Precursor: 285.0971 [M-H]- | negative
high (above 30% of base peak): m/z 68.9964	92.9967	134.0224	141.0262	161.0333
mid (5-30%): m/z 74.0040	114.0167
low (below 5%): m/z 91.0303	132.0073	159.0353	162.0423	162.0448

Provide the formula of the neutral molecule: C12H13F3N4O
Identify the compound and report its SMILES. CC(C)(C#N)CNC(=O)Nc1cc(C(F)(F)F)ccn1
Which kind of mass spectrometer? Bruker timsTOF Pro 2
CE: 60 eV
CCS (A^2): 162.8
